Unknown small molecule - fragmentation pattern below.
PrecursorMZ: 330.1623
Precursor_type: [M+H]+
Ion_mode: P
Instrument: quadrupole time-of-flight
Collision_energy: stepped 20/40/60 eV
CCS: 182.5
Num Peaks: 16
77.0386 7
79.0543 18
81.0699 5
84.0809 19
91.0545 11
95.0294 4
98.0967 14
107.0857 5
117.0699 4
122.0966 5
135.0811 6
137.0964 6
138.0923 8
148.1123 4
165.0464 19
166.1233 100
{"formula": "C18H20FN3O2", "smiles": "Fc1cccc(-c2nnc(CNC3C4CCOC4C34CCC4)o2)c1"}
